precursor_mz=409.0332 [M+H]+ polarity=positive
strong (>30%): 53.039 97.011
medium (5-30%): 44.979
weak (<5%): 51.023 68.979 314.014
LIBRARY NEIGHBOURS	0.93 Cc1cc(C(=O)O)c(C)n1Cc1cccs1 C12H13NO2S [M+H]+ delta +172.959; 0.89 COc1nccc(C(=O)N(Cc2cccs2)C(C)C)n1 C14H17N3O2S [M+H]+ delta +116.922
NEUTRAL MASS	408.0259
FORMULA	C17H11ClF2N4O2S
FRAGMENTS	97.011 C5H5S+
CLASS	Organoheterocyclic compounds > Pyrazolopyrimidines > Pyrazolo1,5-apyrimidines
GROUPS	amide; furan; thiophene; pyrazole; pyrimidine
SMILES	c1ccoc1-c1cc(C(F)(F)Cl)n2nc(C(=O)NCc3cccs3)cc2n1
NAME	Anguizole
INSTRUMENT	Orbitrap ID-X, MSn scans merged into one pseudo-MS2
COLLISION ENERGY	NCE 15/20/40/60 merged
